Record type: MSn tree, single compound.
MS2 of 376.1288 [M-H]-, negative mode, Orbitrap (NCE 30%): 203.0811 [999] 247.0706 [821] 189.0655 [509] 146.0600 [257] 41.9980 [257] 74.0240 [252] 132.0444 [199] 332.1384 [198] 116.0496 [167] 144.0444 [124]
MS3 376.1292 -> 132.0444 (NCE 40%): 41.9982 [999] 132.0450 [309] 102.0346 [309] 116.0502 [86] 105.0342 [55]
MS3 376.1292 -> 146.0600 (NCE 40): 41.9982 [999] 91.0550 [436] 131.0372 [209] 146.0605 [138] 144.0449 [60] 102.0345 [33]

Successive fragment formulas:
C21H18N3O4- -(C13H12N2O3)-> C8H6NO-
C21H18N3O4- -(C12H10N2O3)-> C9H8NO-
Empirical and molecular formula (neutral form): C21H19N3O4
Into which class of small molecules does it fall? Carboxylic acids and derivatives / Amino acids, peptides, and analogues
Translate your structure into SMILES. c1cccc2[nH]cc(CC(NC(=O)CN3Cc4ccccc4C3=O)C(=O)O)c12
